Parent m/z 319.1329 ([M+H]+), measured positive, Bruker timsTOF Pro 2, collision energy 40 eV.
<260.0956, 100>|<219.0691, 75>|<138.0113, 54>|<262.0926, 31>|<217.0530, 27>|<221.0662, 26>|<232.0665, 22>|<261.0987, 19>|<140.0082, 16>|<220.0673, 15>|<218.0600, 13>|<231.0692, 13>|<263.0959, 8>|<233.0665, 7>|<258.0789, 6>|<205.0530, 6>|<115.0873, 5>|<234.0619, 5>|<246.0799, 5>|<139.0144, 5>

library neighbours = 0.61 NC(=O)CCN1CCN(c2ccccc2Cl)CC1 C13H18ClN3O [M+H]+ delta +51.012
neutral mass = 318.1247
formula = C16H19ClN4O
fragments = 260.0956 C14H15ClN3+; 258.0789 C14H13ClN3+; 246.0799 C13H13ClN3+; 231.0692 C13H12ClN2+; 219.0691 C12H12ClN2+; 217.0530 C12H10ClN2+; 205.0530 C11H10ClN2+; 115.0873 C5H11N2O+
smiles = CNC(=O)CN(C)Cc1cc(C)nc(-c2ccc(Cl)cc2)n1
name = 2-({[2-(4-chlorophenyl)-6-methylpyrimidin-4-yl]methyl}(methyl)amino)-N-methylacetamide
